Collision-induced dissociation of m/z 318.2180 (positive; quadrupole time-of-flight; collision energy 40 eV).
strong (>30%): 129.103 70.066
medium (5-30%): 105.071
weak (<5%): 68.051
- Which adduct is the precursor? [M+H]+
- Give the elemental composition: C18H27N3O2
- Number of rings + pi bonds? 7
- In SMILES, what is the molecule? C(CC)(Cc1ccc(C)cc1)NC(=O)N1CCCC1C(=O)NC
